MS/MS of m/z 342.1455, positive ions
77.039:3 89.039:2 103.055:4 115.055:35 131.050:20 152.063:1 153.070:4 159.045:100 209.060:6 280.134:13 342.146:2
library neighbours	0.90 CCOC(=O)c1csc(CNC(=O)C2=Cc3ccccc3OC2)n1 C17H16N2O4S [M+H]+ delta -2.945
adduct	[M+H]+
formula	C18H19N3O4
precursor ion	C18H20N3O4+
smiles	c12ccccc1C=C(C(=O)N1CC(OC)CC1c1nc(C)no1)CO2
instrument	Bruker timsTOF Pro 2
collision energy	20/40/60 eV combined
ccs	179.0
